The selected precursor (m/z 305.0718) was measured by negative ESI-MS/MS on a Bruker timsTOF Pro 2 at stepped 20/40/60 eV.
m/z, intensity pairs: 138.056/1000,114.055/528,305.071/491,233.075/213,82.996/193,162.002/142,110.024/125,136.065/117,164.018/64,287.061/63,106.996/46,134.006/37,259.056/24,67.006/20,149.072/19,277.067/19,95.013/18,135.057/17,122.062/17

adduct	[M-H]-
neutral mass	306.0787
precursor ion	C13H13N4O3S-
fragments	287.061 C13H11N4O2S-; 114.055 C5H8NO2-; 110.024 C5H4NO2-; 82.996 C4H3S-
neutral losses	H2O (water) to 287.061
formula	C13H14N4O3S
rdbe	9
groups	carboxylic acid; amide; pyrrolidine; thiophene
smiles	O=C(O)C1CCCN1C(=O)c1cn(Cc2cccs2)nn1
